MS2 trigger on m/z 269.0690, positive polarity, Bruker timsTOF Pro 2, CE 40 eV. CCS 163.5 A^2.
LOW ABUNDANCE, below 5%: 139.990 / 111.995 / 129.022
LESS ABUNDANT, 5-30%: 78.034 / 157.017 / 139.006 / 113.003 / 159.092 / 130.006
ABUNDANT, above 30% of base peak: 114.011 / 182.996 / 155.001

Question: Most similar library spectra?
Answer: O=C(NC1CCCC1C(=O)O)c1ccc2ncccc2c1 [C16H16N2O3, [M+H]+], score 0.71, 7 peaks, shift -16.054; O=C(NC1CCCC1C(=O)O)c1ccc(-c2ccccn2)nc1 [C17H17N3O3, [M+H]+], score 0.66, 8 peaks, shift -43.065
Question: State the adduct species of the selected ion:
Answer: [M+H]+
Question: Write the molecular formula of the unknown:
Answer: C12H13ClN2O3
Question: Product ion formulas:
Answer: 155.001 C6H4ClN2O+; 114.011 C5H5ClN+; 78.034 C5H4N+
Question: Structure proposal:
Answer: O=C(NC1CCCC1C(=O)O)c1ccncc1Cl
